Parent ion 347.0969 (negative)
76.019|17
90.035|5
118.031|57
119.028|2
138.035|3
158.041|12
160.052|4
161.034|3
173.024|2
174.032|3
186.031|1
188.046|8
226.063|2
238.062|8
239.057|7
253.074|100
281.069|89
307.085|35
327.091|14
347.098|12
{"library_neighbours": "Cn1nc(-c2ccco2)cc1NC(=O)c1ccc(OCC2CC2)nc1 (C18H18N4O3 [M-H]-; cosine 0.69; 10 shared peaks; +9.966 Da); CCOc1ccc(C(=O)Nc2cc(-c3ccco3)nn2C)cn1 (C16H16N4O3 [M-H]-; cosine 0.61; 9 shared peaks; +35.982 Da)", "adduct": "[M-H]-", "formula": "C16H14F2N4O3", "fragments": "327.091 C16H12FN4O3-, 307.085 C16H11N4O3-, 281.069 C14H9N4O3-, 239.057 C12H7N4O2-, 238.062 C13H8N3O2-, 188.046 C9H6N3O2-, 90.035 C6H4N-, 76.019 C5H2N-", "groups": "amide, pyridine, furan, pyrazole", "smiles": "Cn1nc(-c2ccco2)cc1NC(=O)c1ccc(OCC(F)F)nc1", "instrument": "Bruker timsTOF Pro 2", "collision_energy": "40 eV", "ccs": "185.7"}
